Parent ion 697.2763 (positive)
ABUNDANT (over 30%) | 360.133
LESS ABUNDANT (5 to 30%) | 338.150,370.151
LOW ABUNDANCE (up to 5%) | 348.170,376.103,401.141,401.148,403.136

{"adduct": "[2M+Na]+", "formula": "C19H19N3O3", "rdbe": "12", "instrument": "Bruker timsTOF Pro 2", "collision_energy": "20 eV", "ccs": "255.5"}
